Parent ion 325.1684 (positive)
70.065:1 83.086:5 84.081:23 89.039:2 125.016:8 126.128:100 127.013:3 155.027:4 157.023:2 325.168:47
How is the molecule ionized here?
[M+H]+
Top-ranked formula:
C17H25ClN2O2
Groups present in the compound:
amide; methoxy; tertiary amine; benzene ring; piperidine; aryl chloride
Any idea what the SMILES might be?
COc1ccc(Cl)cc1CNC(=O)CN1CCC(C)C(C)C1
State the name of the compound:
N-[(5-chloro-2-methoxyphenyl)methyl]-2-(3,4-dimethylpiperidin-1-yl)acetamide
MS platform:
Bruker timsTOF Pro 2
CE:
20/40/60 eV combined
Collision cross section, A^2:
184.4
